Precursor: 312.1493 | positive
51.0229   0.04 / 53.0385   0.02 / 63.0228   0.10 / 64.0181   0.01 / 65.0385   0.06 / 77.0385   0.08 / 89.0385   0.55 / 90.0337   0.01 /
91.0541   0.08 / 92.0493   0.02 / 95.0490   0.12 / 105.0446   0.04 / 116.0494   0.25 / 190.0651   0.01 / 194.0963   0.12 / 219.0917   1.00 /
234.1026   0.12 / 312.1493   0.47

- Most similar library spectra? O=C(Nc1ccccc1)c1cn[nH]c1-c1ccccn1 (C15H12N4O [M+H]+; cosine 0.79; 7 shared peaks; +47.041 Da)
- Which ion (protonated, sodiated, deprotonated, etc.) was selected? [M+H]+
- Determine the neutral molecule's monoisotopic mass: 311.1422
- Which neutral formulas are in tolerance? C13H18F5N3 (-0.2 ppm), C14H27Cl2NO2 (+0.4 ppm), C21H17N3 (-0.7 ppm); 16 CHNOPSFCl formulas within 5 ppm
- Suggest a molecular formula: C21H17N3
- Contained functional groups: aniline nitrogen; benzene ring; pyrimidine
- Translate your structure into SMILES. Cc1ccc2nc(-c3ccccc3)nc(-c3ccc(N)cc3)c2c1
- Chemical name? 4-(6-methyl-2-phenylquinazolin-4-yl)aniline
- Which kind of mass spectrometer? Orbitrap ID-X, MSn scans merged into one pseudo-MS2
- CE: NCE 20/40/60 merged
